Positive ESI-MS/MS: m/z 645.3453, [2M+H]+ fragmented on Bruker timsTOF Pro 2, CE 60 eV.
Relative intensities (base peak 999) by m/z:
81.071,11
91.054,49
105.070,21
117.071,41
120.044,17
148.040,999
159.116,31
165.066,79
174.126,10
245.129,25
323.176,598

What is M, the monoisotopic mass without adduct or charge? 322.1681
State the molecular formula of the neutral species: C20H22N2O2
Label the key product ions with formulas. 323.176 C20H23N2O2+, 165.066 C8H9N2O2+, 148.040 C8H6NO2+
Which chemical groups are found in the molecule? amide; benzene ring; piperidine
Annotated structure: CC1(c2ccccc2)CCCN(C(=O)c2cccc(C(N)=O)c2)C1
